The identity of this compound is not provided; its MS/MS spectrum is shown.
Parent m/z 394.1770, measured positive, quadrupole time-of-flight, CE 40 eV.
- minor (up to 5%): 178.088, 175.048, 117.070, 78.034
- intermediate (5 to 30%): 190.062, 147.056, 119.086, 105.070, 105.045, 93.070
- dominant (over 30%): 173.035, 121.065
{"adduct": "[M+H]+", "formula": "C22H23N3O4", "smiles": "Cc1ccc(C(CC(=O)OC(C)C)NC(=O)c2cnc3ccccn3c2=O)cc1"}
